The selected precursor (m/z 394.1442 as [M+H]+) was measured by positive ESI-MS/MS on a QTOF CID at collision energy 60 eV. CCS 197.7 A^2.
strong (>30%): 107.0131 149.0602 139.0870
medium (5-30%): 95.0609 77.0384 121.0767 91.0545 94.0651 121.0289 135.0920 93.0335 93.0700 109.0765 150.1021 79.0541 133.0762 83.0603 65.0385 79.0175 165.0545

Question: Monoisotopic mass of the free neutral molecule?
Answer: 393.1358
Question: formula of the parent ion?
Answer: C18H24N3O5S+
Question: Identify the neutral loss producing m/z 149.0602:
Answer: C9H15N3O3S
Question: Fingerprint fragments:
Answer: 77.0384 = phenyl
Question: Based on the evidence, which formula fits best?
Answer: C18H23N3O5S
Question: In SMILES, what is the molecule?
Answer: Cn1cc(C2CN(S(=O)(=O)c3ccc4c(c3)OCCCO4)CC2CO)cn1
